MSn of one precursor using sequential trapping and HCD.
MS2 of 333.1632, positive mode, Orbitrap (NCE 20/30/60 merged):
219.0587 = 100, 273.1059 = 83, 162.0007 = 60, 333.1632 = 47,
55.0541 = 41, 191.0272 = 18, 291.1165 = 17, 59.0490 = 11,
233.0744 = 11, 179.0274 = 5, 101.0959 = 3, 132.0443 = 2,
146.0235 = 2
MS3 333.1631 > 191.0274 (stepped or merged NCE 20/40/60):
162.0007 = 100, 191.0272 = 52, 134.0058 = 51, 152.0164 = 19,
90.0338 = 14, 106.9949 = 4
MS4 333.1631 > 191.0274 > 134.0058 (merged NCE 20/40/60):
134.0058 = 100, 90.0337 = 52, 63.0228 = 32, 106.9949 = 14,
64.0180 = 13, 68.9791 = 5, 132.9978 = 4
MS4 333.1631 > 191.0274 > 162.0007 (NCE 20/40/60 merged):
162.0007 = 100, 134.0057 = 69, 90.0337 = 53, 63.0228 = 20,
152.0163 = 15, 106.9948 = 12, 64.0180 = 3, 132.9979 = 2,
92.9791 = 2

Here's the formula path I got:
C18H25N2O2S+ -(C9H18O)-> C9H7N2OS+ -(C2H3NO)-> C7H4NS+
C18H25N2O2S+ -(C9H18O)-> C9H7N2OS+ -(CH3N)-> C8H4NOS+
Adduct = [M+H]+
Formula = C18H24N2O2S
Smiles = CC(C)OCCCn1c(SCC2CC2)nc2ccccc2c1=O
